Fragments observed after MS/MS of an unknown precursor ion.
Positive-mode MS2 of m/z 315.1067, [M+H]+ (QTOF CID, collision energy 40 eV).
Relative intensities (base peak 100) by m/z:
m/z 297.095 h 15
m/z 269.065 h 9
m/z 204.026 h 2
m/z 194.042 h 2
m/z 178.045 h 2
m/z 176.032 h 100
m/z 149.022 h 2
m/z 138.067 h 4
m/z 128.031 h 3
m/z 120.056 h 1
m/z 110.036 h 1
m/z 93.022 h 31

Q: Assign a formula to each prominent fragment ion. 297.095 C13H12F3N4O+, 269.065 C11H8F3N4O+, 176.032 C7H5F3NO+, 138.067 C6H8N3O+
What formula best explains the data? C13H13F3N4O2
Structural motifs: amide, pyridine, pyrazole, trifluoromethyl
Structure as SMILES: CCn1cc(NC(=O)c2cccc(OCC(F)(F)F)n2)cn1
